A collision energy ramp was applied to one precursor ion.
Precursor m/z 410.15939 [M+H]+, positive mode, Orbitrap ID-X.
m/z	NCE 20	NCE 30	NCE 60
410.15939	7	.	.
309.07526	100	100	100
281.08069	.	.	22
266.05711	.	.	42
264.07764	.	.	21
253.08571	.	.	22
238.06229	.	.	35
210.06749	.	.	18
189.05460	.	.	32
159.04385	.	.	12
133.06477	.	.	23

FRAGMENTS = 309.07526 C18H13O5+, 281.08069 C17H13O4+, 266.05711 C16H10O4+, 264.07764 C17H12O3+, 253.08571 C16H13O3+, 238.06229 C15H10O3+, 189.05460 C11H9O3+, 159.04385 C10H7O2+
FORMULA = C23H23NO6
SMILES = COc1ccc2c(=O)c(Oc3ccc(C(=O)NCC4CCCO4)cc3)c(C)oc2c1
